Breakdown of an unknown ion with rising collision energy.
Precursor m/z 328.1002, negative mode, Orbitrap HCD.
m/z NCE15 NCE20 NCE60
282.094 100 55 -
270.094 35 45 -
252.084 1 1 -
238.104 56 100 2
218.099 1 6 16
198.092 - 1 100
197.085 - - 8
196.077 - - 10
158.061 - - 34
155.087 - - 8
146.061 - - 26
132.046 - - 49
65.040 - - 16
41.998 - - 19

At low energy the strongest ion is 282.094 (C14H14F2NO3-), but at high energy 198.092 (C13H12NO-) outgrows it.
adduct	[M+HCOO]-
formula	C14H15F2NO3
smiles	FC(C)(F)C1(C(=O)Nc2cccc(CC(=O)O)c2)CC1
